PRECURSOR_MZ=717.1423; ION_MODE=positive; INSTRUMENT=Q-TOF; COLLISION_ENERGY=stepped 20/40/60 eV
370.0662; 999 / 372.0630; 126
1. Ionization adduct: [2M+Na]+
2. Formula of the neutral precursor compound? C16H17N3O2S2
3. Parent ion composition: C32H34N6NaO4S4+
